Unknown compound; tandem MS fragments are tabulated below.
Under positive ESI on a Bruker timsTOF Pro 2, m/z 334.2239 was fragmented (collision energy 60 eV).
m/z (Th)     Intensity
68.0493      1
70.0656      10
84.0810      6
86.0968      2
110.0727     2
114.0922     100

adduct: [M+H]+
formula: C17H27N5O2
smiles: Cc1ccc(NC2CCN(C(=O)C(C)N3CCOCC3)CC2)nn1
